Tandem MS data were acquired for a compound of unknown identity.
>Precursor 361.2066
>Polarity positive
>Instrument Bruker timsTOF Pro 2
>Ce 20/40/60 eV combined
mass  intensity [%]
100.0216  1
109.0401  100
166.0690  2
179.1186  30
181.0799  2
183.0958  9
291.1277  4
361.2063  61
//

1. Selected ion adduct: [M+H]+
2. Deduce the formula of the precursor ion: C19H29N4OS+
3. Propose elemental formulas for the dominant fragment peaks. 183.0958 C9H15N2S+, 179.1186 C10H15N2O+, 109.0401 C5H5N2O+
4. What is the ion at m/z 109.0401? C5H5N2O+
5. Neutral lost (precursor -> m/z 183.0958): C10H14N2O
6. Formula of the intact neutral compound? C19H28N4OS
7. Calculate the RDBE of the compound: 8
8. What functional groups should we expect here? amide, piperidine, pyrazole, thiazole
9. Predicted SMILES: CCC(CC)n1nc(C(=O)N2CCC(c3ncc(C)s3)CC2)cc1C
